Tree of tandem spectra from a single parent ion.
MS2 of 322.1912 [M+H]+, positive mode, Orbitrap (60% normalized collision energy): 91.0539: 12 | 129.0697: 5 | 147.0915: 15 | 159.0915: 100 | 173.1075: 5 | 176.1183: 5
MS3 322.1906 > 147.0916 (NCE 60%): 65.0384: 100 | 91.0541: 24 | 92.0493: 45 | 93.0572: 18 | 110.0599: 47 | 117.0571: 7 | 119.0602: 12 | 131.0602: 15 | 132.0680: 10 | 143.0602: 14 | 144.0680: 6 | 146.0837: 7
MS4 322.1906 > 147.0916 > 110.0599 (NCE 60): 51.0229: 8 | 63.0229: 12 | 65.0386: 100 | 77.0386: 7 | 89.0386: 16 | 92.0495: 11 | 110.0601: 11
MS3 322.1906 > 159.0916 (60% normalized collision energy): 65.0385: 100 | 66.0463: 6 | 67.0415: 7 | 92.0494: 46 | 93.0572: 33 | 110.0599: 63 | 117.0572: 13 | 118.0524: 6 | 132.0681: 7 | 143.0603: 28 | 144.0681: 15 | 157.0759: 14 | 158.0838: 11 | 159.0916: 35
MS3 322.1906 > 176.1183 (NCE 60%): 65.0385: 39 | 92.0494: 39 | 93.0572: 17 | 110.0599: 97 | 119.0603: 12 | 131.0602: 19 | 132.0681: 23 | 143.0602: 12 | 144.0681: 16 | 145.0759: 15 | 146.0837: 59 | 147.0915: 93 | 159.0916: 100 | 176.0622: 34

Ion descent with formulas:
C20H24N3O+ -(C11H13NO)-> C9H11N2+
C20H24N3O+ -(C10H13NO)-> C10H11N2+
C20H24N3O+ -(C10H10O)-> C10H14N3+
{"formula": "C20H23N3O", "smiles": "Cc1cccn2cc(CCNC(=O)CCCc3ccccc3)nc12"}
